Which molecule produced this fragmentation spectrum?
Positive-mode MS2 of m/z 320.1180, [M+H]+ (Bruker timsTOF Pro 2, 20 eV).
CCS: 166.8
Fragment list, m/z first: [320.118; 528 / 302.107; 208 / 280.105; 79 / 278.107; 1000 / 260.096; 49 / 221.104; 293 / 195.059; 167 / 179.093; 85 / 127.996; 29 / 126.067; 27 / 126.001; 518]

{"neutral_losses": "H2O (water) to 302.107, C2H2O (ketene) to 278.107", "formula": "C14H17N5O2S", "smiles": "CC(=O)Nc1ccn(C2CCN(C(=O)c3scnc3C)C2)n1"}
